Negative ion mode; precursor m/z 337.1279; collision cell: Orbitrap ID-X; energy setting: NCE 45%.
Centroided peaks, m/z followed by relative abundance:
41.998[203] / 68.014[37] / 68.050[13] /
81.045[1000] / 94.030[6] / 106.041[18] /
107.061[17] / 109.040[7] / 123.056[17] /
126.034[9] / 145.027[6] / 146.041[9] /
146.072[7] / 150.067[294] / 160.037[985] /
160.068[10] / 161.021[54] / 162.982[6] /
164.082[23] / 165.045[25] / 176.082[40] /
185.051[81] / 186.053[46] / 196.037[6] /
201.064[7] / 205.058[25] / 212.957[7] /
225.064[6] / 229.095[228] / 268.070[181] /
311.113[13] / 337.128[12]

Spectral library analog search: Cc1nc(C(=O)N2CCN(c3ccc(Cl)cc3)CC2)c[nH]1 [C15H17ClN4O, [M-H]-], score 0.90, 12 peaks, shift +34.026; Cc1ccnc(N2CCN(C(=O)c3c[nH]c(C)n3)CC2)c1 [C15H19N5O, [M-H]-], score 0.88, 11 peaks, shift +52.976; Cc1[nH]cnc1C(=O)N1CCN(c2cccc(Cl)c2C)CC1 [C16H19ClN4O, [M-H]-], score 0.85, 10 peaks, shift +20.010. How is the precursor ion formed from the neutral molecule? [M-H]-. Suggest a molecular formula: C16H17F3N4O. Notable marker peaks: 41.998 = cyanate. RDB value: 9. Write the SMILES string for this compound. Cc1ncc(C(=O)N2CCN(c3cccc(C(F)(F)F)c3)CC2)[nH]1.
